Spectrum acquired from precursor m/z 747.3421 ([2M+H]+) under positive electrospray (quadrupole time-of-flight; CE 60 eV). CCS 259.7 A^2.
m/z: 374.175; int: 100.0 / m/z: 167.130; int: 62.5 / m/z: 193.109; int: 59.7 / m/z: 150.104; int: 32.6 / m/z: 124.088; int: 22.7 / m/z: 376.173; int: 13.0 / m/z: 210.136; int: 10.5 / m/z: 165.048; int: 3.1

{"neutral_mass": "373.1669", "formula": "C19H24ClN5O", "fragments": "374.175 C19H25ClN5O+, 167.130 C8H15N4+, 165.048 C10H10Cl+, 124.088 C6H10N3+", "groups": "urea, benzene ring, aryl chloride", "smiles": "CC(NC(=O)NC1CCCc2ccc(Cl)cc21)c1nnc2n1CCCC2"}
